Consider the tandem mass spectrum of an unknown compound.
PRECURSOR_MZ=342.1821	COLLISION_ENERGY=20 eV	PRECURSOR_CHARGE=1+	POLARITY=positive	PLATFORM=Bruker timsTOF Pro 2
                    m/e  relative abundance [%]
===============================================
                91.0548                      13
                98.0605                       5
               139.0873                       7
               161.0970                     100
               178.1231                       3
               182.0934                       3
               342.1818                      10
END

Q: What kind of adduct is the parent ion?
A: [M+H]+
Q: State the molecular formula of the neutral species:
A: C19H23N3O3
Q: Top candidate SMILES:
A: Cc1noc(C2CC2)c1NC(=O)NC(c1ccccc1)C1CCCO1
Q: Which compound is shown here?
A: 3-(5-cyclopropyl-3-methyl-1,2-oxazol-4-yl)-1-[(oxolan-2-yl)(phenyl)methyl]urea
